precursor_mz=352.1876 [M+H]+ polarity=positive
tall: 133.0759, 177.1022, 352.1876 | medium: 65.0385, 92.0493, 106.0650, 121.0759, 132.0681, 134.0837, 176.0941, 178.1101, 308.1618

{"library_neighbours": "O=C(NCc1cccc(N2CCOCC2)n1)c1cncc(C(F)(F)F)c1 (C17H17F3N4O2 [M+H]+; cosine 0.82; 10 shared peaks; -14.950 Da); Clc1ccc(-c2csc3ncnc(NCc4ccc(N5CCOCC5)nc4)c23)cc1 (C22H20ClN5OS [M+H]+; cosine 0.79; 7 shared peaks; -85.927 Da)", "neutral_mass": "351.1808", "candidate_formulas": "C18H29N3S2 (+0.1 ppm), C18H21N7O (-1.2 ppm), C23H23F2N (+1.3 ppm), C15H30NO6P (-2.1 ppm), C16H30ClNO5 (-2.6 ppm); 18 CHNOPSFCl formulas within 5 ppm", "formula": "C18H21N7O", "precursor_ion": "C18H22N7O+", "fragments": "308.1618 C16H18N7+; 178.1101 C10H14N2O+; 177.1022 C10H13N2O+; 134.0837 C8H10N2+; 133.0759 C8H9N2+; 132.0681 C8H8N2+; 121.0759 C7H9N2+; 92.0493 C6H6N+", "smiles": "Cc1cnn(-c2cc(NCc3ccnc(N4CCOCC4)c3)ncn2)c1", "instrument": "Orbitrap ID-X, MSn scans merged into one pseudo-MS2", "collision_energy": "NCE 20/40/45/60 merged"}
